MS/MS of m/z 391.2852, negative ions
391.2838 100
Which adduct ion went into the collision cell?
[M-H]-
Composition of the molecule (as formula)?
C24H40O4
Instrument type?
Orbitrap ID-X
Energy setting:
NCE 20
